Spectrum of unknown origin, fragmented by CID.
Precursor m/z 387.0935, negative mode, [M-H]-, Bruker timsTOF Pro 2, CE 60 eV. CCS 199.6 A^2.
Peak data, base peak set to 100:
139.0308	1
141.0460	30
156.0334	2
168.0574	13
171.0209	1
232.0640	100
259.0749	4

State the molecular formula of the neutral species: C18H17FN4O3S
Top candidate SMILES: CN(C)S(=O)(=O)c1ccc(F)c(NC(=O)c2cnn(-c3ccccc3)c2)c1
